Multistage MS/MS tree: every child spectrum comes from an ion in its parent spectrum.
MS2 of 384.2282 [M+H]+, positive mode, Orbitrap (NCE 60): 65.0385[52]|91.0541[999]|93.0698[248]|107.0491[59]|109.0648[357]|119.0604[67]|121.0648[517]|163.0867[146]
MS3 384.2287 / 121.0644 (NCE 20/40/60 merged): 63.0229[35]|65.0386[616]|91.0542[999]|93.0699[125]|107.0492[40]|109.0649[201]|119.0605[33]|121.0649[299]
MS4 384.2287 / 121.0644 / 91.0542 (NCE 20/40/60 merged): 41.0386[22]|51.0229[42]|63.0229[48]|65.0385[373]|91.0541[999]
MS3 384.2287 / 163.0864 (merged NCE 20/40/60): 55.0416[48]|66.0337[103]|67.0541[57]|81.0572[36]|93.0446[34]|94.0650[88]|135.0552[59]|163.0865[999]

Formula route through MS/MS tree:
C22H30N3O3+, minus C14H21N3O2 gives C8H9O+, minus CH2O gives C7H7+
C22H30N3O3+, minus C13H19NO2 gives C9H11N2O+
1. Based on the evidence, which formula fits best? C22H29N3O3
2. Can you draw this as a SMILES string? COc1ccccc1CN(CC1CCCO1)C(=O)c1c2c(nn1C)CCCC2
